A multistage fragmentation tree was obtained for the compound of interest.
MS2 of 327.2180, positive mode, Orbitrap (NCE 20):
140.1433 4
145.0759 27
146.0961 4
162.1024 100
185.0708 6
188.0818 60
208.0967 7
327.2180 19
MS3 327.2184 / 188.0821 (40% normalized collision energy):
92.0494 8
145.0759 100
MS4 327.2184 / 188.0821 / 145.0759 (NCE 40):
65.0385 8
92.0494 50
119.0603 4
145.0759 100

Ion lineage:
C19H27N4O+, minus C9H17N gives C10H10N3O+, minus CHNO gives C9H9N2+
{"adduct": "[M+H]+", "formula": "C19H26N4O", "smiles": "CC(NC(=O)NC1CCC2CCCC2C1)c1nc2ccccc2[nH]1"}
